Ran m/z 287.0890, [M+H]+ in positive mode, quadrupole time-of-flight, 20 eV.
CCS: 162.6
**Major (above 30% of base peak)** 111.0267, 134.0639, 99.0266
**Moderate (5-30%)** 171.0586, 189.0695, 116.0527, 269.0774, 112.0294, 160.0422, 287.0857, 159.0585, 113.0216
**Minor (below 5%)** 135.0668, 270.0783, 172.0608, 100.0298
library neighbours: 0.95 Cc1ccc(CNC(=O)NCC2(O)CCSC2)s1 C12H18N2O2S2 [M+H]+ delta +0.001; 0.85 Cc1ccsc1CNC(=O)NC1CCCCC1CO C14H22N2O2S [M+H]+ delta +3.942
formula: C12H18N2O2S2
name: 1-[(3-hydroxythiolan-3-yl)methyl]-3-[(3-methylthiophen-2-yl)methyl]urea
smiles: Cc1ccsc1CNC(=O)NCC1(O)CCSC1
